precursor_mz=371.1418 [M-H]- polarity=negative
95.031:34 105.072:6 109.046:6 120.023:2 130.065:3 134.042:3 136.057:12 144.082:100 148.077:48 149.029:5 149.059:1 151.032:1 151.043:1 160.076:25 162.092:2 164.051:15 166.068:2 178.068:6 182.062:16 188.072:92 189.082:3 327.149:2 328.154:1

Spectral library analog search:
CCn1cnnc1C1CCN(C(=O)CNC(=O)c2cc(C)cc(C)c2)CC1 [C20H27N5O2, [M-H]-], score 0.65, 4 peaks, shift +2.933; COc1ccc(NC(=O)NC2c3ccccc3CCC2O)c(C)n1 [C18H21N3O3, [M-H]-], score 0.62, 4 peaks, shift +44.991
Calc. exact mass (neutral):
372.1485
Formulas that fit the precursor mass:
C20H21FN2O4 (+1.5 ppm), C14H25N6O2PS (-1.8 ppm), C15H25ClN6OS (-2.2 ppm), C19H26ClFO4 (-3.5 ppm); 98 CHNOPSFCl formulas within 10 ppm
Molecular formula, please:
C20H21FN2O4
What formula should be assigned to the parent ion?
C20H20FN2O4-
Which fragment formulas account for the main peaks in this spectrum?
188.072 C11H10NO2-; 160.076 C10H10NO-; 148.077 C9H10NO-; 144.082 C10H10N-; 95.031 C6H4F-
Which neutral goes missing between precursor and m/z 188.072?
C9H10FNO2
Report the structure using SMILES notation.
Cc1cc(C(=O)NCC(=O)N(CC(=O)O)Cc2ccc(F)cc2)ccc1C
MS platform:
Bruker timsTOF Pro 2
Energy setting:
40 eV
CCS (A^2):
194.2
